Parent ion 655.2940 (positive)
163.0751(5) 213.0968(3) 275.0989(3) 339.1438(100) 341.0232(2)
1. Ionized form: [2M+Na]+
2. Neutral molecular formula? C16H20N4O3
3. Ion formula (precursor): C32H40N8NaO6+
4. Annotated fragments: 339.1438 C16H20N4NaO3+
5. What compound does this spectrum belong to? rac-4-cyclopropyl-N-[(1R,2R)-2-hydroxy-4-[(1H-pyrazol-1-yl)methyl]cyclopentyl]-1,3-oxazole-5-carboxamide
6. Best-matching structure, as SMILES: O=C(NC1CC(Cn2cccn2)CC1O)c1ocnc1C1CC1
7. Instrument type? Bruker timsTOF Pro 2
8. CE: 60 eV
9. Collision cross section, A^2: 250.1
